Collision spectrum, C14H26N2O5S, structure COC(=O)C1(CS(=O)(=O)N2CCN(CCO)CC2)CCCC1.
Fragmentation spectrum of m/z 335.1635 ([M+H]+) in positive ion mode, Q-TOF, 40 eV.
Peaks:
- 77.0399,"2.0" C6H5+
- 79.0557,"16.0" C6H7+
- 81.0712,"100.0" C6H9+
- 84.0690,"3.2" C4H8N2+
- 88.0767,"2.7" C4H10NO+
- 97.0773,"2.6" C5H9N2+
- 99.0926,"31.3" C5H11N2+
- 109.0661,"8.5" C7H9O+
- 112.1006,"2.6" C6H12N2+
- 113.1087,"2.1" C6H13N2+
- 127.0875,"9.6" C6H11N2O+
- 129.1034,"11.9" C6H13N2O+
- 131.1189,"20.0" C6H15N2O+
- 211.1821,"2.7"
- 275.1438,"6.7" C12H23N2O3S+
CCS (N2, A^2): 177.8
